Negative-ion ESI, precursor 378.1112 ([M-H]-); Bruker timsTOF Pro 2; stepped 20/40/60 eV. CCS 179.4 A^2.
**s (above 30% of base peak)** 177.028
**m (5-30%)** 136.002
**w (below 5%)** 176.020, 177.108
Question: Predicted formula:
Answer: C15H20F3N3O3S
Question: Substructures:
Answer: amide, pyrimidine, trifluoromethyl
Question: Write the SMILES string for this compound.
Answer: Oc1cc(C(F)(F)F)nc(CS(=O)CC(=O)N(C)C2CCCCC2)n1
